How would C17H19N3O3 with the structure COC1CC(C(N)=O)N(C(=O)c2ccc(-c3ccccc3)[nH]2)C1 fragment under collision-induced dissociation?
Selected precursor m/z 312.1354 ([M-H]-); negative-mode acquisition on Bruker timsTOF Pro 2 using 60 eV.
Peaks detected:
strong (>30%): 142.067 [C10H8N-] 167.062 [C11H7N2-]
medium (5-30%): 115.055 140.051 [C10H6N-] 141.059 [C10H7N-]
weak (<5%): 261.065
